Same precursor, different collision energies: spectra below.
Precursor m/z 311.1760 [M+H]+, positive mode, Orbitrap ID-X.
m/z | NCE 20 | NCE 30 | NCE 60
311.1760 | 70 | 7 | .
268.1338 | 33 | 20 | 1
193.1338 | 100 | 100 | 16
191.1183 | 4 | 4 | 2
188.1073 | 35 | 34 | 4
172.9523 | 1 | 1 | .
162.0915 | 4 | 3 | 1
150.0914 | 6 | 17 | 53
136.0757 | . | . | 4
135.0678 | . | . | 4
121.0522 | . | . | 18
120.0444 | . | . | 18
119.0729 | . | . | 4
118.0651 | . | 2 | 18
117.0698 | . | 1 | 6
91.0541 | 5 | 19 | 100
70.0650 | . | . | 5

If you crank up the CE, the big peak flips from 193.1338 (C11H17N2O+) to 91.0541 (C7H7+).
- Peak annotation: 268.1338 C17H18NO2+, 193.1338 C11H17N2O+, 188.1073 C12H14NO+, 150.0914 C9H12NO+, 121.0522 C7H7NO+, 120.0444 C7H6NO+, 118.0651 C8H8N+, 91.0541 C7H7+
- Formula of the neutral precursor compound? C19H22N2O2
- Deduced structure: COc1ccccc1N1CCN(C(=O)Cc2ccccc2)CC1
- Which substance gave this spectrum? PTGR2-IN-1
